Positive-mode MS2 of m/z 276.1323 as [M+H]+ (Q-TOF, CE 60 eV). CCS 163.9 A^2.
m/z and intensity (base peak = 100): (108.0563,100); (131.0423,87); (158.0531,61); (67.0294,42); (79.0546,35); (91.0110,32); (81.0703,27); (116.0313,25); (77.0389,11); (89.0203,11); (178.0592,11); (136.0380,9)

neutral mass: 275.1245
precursor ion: C12H17F3N3O+
fragments: 178.0592 C6H7F3N3+; 81.0703 C6H9+; 79.0546 C6H7+; 77.0389 C6H5+
formula: C12H16F3N3O
rdbe: 5
groups: alcohol, aniline nitrogen, pyrimidine, trifluoromethyl
smiles: Cc1cc(C(F)(F)F)nc(NC2CCC(O)CC2)n1
